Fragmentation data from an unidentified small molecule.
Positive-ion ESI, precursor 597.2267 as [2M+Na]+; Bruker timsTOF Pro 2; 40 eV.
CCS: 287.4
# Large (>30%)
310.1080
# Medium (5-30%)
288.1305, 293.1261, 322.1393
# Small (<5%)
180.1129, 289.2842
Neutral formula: C14H14FN5O. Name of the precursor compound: 4-{3-cyclopropyl-5H,6H,7H,8H-[1,2,4]triazolo[4,3-a]pyrazine-7-carbonyl}-3-fluoropyridine. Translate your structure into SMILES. O=C(c1ccncc1F)N1CCn2c(nnc2C2CC2)C1.
